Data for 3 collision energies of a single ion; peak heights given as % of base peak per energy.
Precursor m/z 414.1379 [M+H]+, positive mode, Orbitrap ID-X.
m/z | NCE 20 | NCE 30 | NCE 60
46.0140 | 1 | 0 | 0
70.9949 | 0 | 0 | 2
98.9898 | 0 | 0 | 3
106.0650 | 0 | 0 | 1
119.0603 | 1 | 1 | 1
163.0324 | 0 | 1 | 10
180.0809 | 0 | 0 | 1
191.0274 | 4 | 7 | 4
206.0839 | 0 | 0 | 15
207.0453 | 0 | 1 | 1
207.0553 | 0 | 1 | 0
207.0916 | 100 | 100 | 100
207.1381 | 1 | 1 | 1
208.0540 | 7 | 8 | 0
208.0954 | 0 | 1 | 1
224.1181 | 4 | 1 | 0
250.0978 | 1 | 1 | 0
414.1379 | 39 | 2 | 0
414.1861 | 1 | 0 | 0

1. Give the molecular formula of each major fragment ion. 207.0916 C14H11N2+, 206.0839 C14H10N2+
2. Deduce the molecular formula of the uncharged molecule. C23H19N5OS
3. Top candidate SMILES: O=C(Cc1csc(-n2cccc2)n1)NC(c1ccccc1)c1nc2ccccc2[nH]1
